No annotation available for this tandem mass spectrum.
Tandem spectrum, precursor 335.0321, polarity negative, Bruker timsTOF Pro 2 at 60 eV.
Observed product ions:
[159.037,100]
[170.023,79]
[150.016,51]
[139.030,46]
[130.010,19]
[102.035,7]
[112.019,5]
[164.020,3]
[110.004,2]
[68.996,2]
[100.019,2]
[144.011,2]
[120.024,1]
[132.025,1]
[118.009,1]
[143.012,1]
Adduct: [M-H]-
Formula: C12H11F3N2O4S
Smiles: CN(CCC(=O)O)S(=O)(=O)c1ccc(C(F)(F)F)c(C#N)c1
